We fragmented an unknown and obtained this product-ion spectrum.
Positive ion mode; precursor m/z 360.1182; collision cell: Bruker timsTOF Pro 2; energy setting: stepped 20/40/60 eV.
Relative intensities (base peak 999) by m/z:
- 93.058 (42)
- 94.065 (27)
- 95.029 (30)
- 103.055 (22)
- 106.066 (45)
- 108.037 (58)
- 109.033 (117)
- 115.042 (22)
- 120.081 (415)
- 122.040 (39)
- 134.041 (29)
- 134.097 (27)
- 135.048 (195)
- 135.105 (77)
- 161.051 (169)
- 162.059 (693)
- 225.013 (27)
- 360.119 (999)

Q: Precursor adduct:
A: [M+H]+
Q: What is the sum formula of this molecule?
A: C18H18FN3O2S
Q: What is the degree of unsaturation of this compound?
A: 11
Q: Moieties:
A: aniline nitrogen, sulfonamide, benzene ring, pyrazole, aryl fluoride
Q: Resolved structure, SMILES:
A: CC(C)c1ccccc1NS(=O)(=O)c1cnn(-c2ccccc2F)c1
